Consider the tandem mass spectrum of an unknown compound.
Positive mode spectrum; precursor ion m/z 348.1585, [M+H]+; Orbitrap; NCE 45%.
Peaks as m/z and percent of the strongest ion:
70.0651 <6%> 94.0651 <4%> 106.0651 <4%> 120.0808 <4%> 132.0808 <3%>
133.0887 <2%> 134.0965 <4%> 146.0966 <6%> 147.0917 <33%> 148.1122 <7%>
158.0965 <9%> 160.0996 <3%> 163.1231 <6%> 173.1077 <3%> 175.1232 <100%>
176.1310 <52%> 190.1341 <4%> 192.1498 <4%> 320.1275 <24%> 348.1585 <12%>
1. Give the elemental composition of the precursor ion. C17H23ClN5O+
2. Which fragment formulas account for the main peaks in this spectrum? 320.1275 C15H19ClN5O+; 176.1310 C11H16N2+; 175.1232 C11H15N2+; 163.1231 C10H15N2+; 158.0965 C11H12N+; 147.0917 C9H11N2+; 146.0966 C10H12N+; 70.0651 C4H8N+
3. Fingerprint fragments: 70.0651 = pyrrolinium (proline/pyrrolidine immonium)
4. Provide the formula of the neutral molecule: C17H22ClN5O
5. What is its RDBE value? 9
6. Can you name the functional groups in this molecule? aniline nitrogen, pyridine, pyrrolidine, pyrimidine, aryl chloride
7. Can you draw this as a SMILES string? CCOc1nc(NCc2cc(C)nc(N3CCCC3)c2)ncc1Cl
